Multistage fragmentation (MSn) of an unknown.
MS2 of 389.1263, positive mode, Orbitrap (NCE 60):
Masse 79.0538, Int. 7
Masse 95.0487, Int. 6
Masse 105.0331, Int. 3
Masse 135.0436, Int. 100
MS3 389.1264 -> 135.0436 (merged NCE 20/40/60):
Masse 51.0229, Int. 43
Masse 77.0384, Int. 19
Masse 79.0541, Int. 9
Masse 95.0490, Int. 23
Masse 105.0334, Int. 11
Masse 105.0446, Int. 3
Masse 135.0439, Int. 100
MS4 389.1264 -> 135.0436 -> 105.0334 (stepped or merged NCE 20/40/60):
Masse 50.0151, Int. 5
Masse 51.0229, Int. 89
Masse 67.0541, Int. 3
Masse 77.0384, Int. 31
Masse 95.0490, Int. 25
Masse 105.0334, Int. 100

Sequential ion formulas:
C20H22ClN2O4+ -(C12H15ClN2O2)-> C8H7O2+ -(CH2O)-> C7H5O+
Ion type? [M+H]+. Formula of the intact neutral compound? C20H21ClN2O4. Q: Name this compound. fipexide. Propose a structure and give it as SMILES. O=C(COc1ccc(Cl)cc1)N1CCN(Cc2ccc3c(c2)OCO3)CC1.
